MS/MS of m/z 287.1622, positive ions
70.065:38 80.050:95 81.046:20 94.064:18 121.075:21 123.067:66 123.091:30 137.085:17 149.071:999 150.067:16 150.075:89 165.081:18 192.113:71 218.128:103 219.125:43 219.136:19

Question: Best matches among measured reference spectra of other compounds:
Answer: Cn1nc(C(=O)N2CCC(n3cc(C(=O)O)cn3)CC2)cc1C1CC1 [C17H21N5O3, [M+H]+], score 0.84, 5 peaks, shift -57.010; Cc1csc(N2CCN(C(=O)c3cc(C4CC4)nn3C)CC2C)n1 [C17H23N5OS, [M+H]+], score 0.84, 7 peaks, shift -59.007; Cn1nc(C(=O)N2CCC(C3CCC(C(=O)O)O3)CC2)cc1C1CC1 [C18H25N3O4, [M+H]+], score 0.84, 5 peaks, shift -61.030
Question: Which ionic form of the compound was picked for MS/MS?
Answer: [M+H]+
Question: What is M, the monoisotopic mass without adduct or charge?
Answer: 286.1542
Question: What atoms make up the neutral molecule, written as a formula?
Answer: C14H18N6O
Question: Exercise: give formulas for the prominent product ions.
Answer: 218.128 C12H16N3O+, 149.071 C8H9N2O+, 80.050 C5H6N+
Question: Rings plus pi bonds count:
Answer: 9
Question: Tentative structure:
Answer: CC1c2nncn2CCN1C(=O)c1cc(C2CC2)nn1C
Question: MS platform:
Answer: Bruker timsTOF Pro 2
Question: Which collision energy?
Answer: 40 eV
Question: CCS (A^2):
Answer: 174.7
